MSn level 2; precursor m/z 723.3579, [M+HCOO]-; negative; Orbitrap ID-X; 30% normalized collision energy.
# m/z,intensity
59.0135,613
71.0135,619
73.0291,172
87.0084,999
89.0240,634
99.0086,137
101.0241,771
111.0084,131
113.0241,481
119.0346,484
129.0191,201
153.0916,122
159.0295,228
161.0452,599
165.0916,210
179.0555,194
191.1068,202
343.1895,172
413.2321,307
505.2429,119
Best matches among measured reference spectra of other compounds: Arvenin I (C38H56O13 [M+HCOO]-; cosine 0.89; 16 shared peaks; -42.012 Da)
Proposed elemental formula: C36H54O12
What's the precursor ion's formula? C37H55O14-
Fingerprint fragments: 113.0241 = hexuronic-acid or hexose ring fragment, 59.0135 = acetate or sugar cross-ring ion
What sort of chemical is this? Lipids and lipid-like molecules > Steroids and steroid derivatives > Steroidal glycosides
Natural-product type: Terpenoids; Triterpenoids
Q: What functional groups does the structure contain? ketone, alcohol, glycoside, steroid-type tetracycle
So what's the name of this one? arvenin III
Structure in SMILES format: CC(C)(O)C=CC(=O)C(C)(O)C1C(O)CC2(C)C3CC=C4C(CC(OC5OC(CO)C(O)C(O)C5O)C(=O)C4(C)C)C3(C)C(=O)CC12C
Occurs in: Picrorhiza kurrooa, Bryonia cretica
